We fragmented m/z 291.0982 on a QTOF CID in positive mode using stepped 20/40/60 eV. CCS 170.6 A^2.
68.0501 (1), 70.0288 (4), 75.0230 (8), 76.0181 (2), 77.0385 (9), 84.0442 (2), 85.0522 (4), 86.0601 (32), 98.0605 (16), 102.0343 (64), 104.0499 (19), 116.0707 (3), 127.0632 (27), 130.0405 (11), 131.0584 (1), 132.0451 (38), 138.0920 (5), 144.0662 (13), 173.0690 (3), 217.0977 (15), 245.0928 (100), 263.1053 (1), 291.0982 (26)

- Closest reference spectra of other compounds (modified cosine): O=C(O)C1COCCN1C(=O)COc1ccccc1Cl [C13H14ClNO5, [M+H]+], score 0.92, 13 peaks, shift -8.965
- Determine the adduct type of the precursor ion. [M+H]+
- What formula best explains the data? C14H14N2O5
- Fragment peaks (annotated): 245.0928 C13H13N2O3+; 132.0451 C8H6NO+; 102.0343 C7H4N+
- Structure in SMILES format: OC(=O)C1CN(C(=O)COc2ccc(C#N)cc2)CCO1
